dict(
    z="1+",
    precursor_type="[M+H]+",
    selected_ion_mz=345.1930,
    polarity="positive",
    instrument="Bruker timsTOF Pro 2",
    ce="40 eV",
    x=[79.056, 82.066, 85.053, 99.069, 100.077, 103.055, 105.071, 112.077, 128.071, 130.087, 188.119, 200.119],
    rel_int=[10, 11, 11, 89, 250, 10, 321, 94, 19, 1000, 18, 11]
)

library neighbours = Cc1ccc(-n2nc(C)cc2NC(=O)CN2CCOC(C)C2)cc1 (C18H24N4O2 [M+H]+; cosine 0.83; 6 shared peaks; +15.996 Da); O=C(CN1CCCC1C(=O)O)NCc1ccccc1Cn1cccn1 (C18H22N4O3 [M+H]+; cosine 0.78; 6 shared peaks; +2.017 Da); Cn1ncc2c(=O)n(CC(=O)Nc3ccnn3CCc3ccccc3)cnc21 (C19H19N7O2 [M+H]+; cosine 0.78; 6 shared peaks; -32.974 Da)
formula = C18H24N4O3
fragments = 130.087 C6H12NO2+, 112.077 C6H10NO+, 105.071 C8H9+, 100.077 C5H10NO+
smiles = Cc1cccc(Cn2[nH]ccc2=NC(=O)CN2CCOCC(O)C2)c1
name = 2-(6-hydroxy-1,4-oxazepan-4-yl)-N-{2-[(3-methylphenyl)methyl]-2,3-dihydro-1H-pyrazol-3-ylidene}acetamide
